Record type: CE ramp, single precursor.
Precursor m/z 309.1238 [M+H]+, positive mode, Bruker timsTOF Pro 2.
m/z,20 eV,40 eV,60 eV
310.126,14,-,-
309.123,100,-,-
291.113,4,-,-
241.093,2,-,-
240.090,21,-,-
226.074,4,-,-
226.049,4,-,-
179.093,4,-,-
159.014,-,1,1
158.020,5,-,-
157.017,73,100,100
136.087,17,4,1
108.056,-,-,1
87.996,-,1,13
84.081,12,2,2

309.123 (C13H18ClN6O+) rules the low-energy spectrum, and 157.017 (C6H6ClN2O+) rules the high-energy one.
What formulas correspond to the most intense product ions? 240.090 C11H15ClN3O+; 157.017 C6H6ClN2O+; 136.087 C7H10N3+; 84.081 C5H10N+. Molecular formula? C13H17ClN6O. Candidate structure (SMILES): Cc1c(Cl)c(C(=O)N2CCCCC2c2nc[nH]n2)nn1C. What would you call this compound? 1-(4-chloro-1,5-dimethyl-1H-pyrazole-3-carbonyl)-2-(1H-1,2,4-triazol-3-yl)piperidine.
